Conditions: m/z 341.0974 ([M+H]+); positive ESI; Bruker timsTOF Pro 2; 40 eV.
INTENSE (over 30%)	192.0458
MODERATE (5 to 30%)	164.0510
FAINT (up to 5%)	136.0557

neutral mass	340.0893
formula	C15H17FN2O4S
fragments	192.0458 C10H7FNO2+, 164.0510 C9H7FNO+, 136.0557 C8H7FN+
groups	amide, lactam, sulfone, benzene ring, aryl fluoride
smiles	CC1(NC(=O)c2cc3c(cc2F)NC(=O)CC3)CCS(=O)(=O)C1
